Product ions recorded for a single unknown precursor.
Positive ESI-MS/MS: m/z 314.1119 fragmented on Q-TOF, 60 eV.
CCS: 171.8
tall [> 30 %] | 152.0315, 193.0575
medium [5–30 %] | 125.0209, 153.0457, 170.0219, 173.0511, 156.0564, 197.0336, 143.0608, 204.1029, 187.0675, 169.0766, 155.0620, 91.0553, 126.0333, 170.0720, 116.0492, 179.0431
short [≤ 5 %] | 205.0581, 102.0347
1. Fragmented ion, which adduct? [M+H]+
2. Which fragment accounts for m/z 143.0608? C9H7N2+
3. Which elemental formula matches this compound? C14H14F3N3O2
4. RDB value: 8
5. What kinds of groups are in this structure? amide, alcohol, aniline nitrogen, nitrile, benzene ring, piperazine, trifluoromethyl
6. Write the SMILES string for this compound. N#Cc1cc(N2CCN(C(=O)CO)CC2)ccc1C(F)(F)F
7. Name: 5-[4-(2-hydroxyacetyl)piperazin-1-yl]-2-(trifluoromethyl)benzonitrile
